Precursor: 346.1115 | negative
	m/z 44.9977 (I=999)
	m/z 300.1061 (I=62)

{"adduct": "[M+HCOO]-", "formula": "C17H19NO2S", "groups": "amide; alcohol; benzene ring; thiophene", "smiles": "O=C(CC1CC1)NCC(O)c1ccc(-c2cccs2)cc1", "name": "2-cyclopropyl-N-{2-hydroxy-2-[4-(thiophen-2-yl)phenyl]ethyl}acetamide", "instrument": "Orbitrap ID-X", "collision_energy": "NCE 15/20/60 merged"}
